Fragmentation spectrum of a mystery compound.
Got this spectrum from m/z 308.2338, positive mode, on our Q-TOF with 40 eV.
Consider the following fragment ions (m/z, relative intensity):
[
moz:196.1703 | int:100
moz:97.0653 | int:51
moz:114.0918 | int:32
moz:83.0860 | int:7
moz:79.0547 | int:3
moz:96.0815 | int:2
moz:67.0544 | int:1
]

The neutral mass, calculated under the [M+H]+ assumption, is 308.2338 - 1.0073 = 307.2265 Da.
Mass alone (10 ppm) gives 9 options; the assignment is C17H29N3O2, error +1.8 ppm, RDBE 5.
Formulas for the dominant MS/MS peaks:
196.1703 C12H22NO+, loss of C5H8N2O
114.0918 C6H12NO+, loss of C11H18N2O
97.0653 C6H9O+, loss of C11H21N3O
83.0860 C6H11+, loss of C11H19N3O2
The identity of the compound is CC(C)c1noc(C(NC2CCCCC2)C2CCOCC2)n1, formula C17H29N3O2.
